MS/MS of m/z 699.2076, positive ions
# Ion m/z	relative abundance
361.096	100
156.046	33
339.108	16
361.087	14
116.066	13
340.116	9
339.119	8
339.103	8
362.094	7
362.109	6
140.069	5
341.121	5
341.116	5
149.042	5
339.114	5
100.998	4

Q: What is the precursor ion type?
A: [2M+Na]+
Q: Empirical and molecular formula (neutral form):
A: C19H18N2O2S
Q: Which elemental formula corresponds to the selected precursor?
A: C38H36N4NaO4S2+
Q: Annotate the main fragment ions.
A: 149.042 C9H9S+; 140.069 C5H11NNaO2+
Q: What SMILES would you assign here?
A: CC1(CNC(=O)c2cnc3ccccc3c2)OCCc2sccc21
Q: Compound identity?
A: N-({4-methyl-4H,6H,7H-thieno[3,2-c]pyran-4-yl}methyl)quinoline-3-carboxamide
Q: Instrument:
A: Bruker timsTOF Pro 2
Q: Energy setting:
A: 60 eV
Q: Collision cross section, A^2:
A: 251.2
